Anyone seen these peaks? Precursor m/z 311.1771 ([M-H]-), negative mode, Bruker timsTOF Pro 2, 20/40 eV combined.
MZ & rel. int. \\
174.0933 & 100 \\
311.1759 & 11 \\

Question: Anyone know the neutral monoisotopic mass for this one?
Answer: 312.1838
Question: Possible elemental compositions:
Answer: C16H25FN2O3 (-1.7 ppm), C19H24N2O2 (+1.9 ppm), C11H28N4O4S (+4.0 ppm), C14H25ClN6 (+4.7 ppm); 26 CHNOPSFCl formulas within 10 ppm
Question: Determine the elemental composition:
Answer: C19H24N2O2
Question: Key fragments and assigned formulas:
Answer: 174.0933 C11H12NO-
Question: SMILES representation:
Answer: CCc1noc(CC)c1CNC(=O)C1CCc2ccccc2C1
